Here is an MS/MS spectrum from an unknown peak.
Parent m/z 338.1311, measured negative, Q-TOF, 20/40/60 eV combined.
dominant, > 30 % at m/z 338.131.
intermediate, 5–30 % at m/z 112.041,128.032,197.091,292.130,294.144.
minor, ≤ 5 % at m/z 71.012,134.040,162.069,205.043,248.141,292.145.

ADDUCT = [M-H]-
FORMULA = C16H19F2N3O3
SMILES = O=C(O)C1CCC(C(=O)N2CCN(c3cc(F)ccc3F)CC2)N1
NAME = (2S,5R)-5-[4-(2,5-difluorophenyl)piperazine-1-carbonyl]pyrrolidine-2-carboxylic acid
